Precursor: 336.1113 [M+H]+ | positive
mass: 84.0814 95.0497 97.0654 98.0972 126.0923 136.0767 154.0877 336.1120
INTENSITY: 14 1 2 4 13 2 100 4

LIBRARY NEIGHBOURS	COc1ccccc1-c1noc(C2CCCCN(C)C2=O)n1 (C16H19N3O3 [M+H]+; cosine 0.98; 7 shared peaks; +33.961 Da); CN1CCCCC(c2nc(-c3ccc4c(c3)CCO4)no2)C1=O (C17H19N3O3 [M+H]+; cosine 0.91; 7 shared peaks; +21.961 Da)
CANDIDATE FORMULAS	C16H18ClN3O3 (+1.1 ppm), C14H14FN5O4 (+3.1 ppm), C14H14F5N3O (-5.0 ppm), C9H20F2N3O6P (-5.2 ppm), C12H22N3O4PS (-8.5 ppm); 72 CHNOPSFCl formulas within 10 ppm
FORMULA	C16H18ClN3O3
FRAGMENTS	126.0923 C7H12NO+, 98.0972 C6H12N+, 84.0814 C5H10N+
GROUPS	lactam; methoxy; benzene ring; aryl chloride
SMILES	C1CCC(c2nc(-c3ccc(Cl)cc3OC)no2)C(=O)N(C)C1
INSTRUMENT	Bruker timsTOF Pro 2
COLLISION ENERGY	20/40/60 eV combined
CCS	175.8
